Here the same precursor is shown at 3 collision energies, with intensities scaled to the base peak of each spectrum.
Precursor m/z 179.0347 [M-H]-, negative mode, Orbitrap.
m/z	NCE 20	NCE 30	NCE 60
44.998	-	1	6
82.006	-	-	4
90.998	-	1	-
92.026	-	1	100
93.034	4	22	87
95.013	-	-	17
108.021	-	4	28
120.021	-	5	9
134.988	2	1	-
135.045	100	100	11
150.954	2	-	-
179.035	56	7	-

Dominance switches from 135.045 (C8H7O2-) to 92.026 (C6H4O-) across the collision energy range.
Question: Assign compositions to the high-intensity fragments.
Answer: 135.045 C8H7O2-, 108.021 C6H4O2-, 93.034 C6H5O-, 92.026 C6H4O-
Question: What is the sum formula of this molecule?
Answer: C9H8O4
Question: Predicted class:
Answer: Organic oxygen compounds > Organooxygen compounds > Carbonyl compounds
Question: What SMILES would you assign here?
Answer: CC(=O)c1ccc(O)c(C(=O)O)c1
Question: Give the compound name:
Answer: 5-Acetylsalicylic acid
